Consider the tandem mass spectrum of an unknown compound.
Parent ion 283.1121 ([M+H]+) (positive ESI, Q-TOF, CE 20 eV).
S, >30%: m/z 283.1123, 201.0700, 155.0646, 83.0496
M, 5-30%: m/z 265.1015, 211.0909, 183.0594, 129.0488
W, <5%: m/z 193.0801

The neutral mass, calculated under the [M+H]+ assumption, is 283.1121 - 1.0073 = 282.1048 Da.
Candidate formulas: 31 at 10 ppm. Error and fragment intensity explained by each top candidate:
C10H19FN2O4S -0.5 ppm, 87%
C13H18N2O3S +3.6 ppm, 100%
C7H19N6O2PS +7.2 ppm, 95%
Of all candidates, C13H18N2O3S explains the product ions best (+3.6 ppm, RDBE 6).
My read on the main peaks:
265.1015 C13H17N2O2S+, loss of water (H2O)
211.0909 C10H15N2OS+, loss of C3H4O2
201.0700 C8H13N2O2S+, loss of C5H6O
183.0594 C8H11N2OS+, loss of C5H8O2
155.0646 C7H11N2S+, loss of C6H8O3
129.0488 C5H9N2S+, loss of C8H10O3
83.0496 C5H7O+, loss of C8H12N2O2S
Matched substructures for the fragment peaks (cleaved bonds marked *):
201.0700 *OC(C)C(=O)Nc1nc(C)c(C)s1
183.0594 *C(C)C(=O)Nc1nc(C)c(C)s1
129.0488 *Nc1nc(C)c(C)s1
83.0496 *C(=O)C1CC1C
Pretty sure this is Cc1nc(NC(=O)C(C)OC(=O)C2CC2C)sc1C - formula checks out as C13H18N2O3S.
